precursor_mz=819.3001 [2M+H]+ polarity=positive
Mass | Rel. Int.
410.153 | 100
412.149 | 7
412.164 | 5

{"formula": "C22H23N3O3S", "fragments": "410.153 C22H24N3O3S+", "instrument": "Bruker timsTOF Pro 2", "collision_energy": "40 eV", "ccs": "270.6"}
